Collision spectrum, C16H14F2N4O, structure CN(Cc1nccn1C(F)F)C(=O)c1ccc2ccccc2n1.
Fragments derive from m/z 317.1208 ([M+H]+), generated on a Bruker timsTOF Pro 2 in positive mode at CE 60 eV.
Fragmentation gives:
strong (>30%): 81.0451 [C4H5N2+] 128.0505
medium (5-30%): 101.0394 131.0425 [C5H5F2N2+]
weak (<5%): 77.0391 [C6H5+]
Collision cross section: 165.2
